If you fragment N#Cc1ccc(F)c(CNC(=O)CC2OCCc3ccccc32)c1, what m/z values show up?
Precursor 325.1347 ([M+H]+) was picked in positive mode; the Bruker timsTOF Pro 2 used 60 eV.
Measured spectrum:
[134.0409 18],[133.0659 100],[115.0553 24],[105.0709 93],[103.0553 32],[91.0553 19],[79.0555 25],[77.0398 23]
CCS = 171.9
